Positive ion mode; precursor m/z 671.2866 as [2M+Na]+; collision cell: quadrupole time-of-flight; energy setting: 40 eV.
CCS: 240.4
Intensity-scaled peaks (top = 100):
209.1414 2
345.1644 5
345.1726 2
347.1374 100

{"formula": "C16H21FN2O4"}
